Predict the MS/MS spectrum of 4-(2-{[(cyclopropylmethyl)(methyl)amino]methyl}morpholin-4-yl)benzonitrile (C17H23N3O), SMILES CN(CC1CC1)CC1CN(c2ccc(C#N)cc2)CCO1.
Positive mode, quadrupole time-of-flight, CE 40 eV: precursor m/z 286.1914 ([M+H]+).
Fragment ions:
Mz = [232.145, 201.103, 183.092, 175.087, 159.092, 157.076, 145.076, 143.060, 142.052, 131.061, 129.045, 98.097];
RelativeIntensity = [20, 29, 12, 61, 78, 55, 43, 9, 9, 100, 33, 28];
